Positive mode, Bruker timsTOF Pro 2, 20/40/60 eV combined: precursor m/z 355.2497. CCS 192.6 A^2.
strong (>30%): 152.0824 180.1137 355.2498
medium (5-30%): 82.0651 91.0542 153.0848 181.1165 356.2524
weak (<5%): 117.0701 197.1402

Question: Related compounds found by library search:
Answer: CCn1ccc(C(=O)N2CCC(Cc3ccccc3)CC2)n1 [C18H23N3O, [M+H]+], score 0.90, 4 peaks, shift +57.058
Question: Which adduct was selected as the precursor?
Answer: [M+H]+
Question: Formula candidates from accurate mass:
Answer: C21H30N4O (+1.3 ppm), C21H38S2 (+2.6 ppm), C15H32F2N4O3 (-5.1 ppm), C10H30N10O4 (-7.7 ppm); 23 CHNOPSFCl formulas within 10 ppm
Question: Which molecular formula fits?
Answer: C21H30N4O
Question: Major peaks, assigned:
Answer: 180.1137 C9H14N3O+, 152.0824 C7H10N3O+, 91.0542 C7H7+
Question: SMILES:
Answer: O=c1n(CCCNC2CCC(c3ccccc3)CC2)nc2n1CCCC2
Question: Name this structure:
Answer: 2-{3-[(4-phenylcyclohexyl)amino]propyl}-2H,3H,5H,6H,7H,8H-[1,2,4]triazolo[4,3-a]pyridin-3-one
